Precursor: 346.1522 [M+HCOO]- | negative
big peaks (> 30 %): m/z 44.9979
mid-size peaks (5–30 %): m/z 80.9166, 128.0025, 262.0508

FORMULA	C15H19N5O2
SMILES	C1CC(Oc2nccnc2C#N)CN1C(=O)NC1CCCC1
INSTRUMENT	Orbitrap ID-X
COLLISION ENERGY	NCE 15%
